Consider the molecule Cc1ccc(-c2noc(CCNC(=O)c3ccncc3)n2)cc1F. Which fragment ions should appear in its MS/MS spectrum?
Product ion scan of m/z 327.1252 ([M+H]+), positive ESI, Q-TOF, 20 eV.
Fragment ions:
BIG PEAKS (over 30%): m/z 135.0560; 177.0666; 327.1260 [C17H16FN4O2+]
MID-SIZE PEAKS (5 to 30%): m/z 106.0290 [C6H4NO+]; 123.0558 [C6H7N2O+]; 205.0780 [C11H10FN2O+]
SMALL PEAKS (up to 5%): m/z 151.0672 [C8H8FN2+]
CCS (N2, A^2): 180.5
